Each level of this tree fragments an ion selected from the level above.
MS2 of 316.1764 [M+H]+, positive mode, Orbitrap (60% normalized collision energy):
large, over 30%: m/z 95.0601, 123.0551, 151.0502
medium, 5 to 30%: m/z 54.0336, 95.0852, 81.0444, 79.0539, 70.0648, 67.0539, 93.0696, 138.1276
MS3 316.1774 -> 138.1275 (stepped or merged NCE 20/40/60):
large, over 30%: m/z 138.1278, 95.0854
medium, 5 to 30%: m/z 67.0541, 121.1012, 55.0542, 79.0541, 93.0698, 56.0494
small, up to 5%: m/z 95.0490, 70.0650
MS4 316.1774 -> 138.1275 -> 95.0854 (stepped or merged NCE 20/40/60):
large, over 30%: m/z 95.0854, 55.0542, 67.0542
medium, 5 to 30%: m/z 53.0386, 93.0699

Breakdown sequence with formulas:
C16H22N5O2+ -(C7H6N4O2)-> C9H16N+ -(C2H5N)-> C7H11+
1. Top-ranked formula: C16H21N5O2
2. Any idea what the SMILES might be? Cc1cn2nnc(C(=O)N3CCCC3C3CCCC3)c2c(=O)[nH]1
